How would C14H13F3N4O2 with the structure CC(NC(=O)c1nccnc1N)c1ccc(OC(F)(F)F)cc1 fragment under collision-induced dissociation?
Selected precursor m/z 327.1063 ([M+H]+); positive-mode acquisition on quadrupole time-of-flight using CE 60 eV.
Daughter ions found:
67.0296=14.7
68.9948=9.2 (CF3+)
77.0389=68.5 (C6H5+)
94.0403=62.8 (C4H4N3+)
102.0468=7.7
103.0546=100.0 (C8H7+)
123.0611=3.7
189.0527=6.7 (C9H8F3O+)
CCS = 181.6
